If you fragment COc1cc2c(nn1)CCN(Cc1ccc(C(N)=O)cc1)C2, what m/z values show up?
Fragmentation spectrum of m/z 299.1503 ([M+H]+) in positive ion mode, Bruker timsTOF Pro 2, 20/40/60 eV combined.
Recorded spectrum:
minor: 105.034 [C7H5O+],164.082 [C8H10N3O+]
moderate: 77.040 [C6H5+],137.072 [C7H9N2O+],150.067 [C7H8N3O+],151.086 [C8H11N2O+],165.090,267.124 [C15H15N4O+],282.124 [C16H16N3O2+]
major: 106.066 [C7H8N+],134.061 [C8H8NO+],299.151 [C16H19N4O2+]
Ion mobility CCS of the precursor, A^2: 193.3
